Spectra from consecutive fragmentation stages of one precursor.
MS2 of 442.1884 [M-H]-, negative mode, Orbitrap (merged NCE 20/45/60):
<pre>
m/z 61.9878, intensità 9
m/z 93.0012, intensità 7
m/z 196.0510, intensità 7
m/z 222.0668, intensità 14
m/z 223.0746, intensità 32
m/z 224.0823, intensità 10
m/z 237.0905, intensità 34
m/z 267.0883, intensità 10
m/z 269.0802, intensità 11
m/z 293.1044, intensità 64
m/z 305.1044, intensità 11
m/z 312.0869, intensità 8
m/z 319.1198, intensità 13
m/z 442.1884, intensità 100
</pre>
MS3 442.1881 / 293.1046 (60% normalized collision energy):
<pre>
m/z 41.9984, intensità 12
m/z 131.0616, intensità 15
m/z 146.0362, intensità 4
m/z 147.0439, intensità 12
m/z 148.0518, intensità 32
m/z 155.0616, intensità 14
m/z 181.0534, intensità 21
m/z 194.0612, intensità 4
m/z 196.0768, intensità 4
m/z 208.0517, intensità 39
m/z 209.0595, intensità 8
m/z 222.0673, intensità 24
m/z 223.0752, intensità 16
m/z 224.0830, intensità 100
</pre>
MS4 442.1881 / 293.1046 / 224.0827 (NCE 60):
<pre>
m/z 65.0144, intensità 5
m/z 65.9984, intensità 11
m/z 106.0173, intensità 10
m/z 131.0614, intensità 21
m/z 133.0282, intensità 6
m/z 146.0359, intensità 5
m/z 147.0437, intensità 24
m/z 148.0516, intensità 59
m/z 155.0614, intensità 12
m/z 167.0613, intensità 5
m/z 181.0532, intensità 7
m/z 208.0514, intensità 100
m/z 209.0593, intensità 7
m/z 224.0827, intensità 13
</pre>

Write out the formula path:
C25H24N5O3-, minus C9H11NO gives C16H13N4O2-, minus C3H3NO gives C13H10N3O-
FORMULA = C25H25N5O3
SMILES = COc1ccccc1N1CCN(C(=O)c2c[nH]c3c(c(C)nn3-c3ccccc3)c2=O)CC1
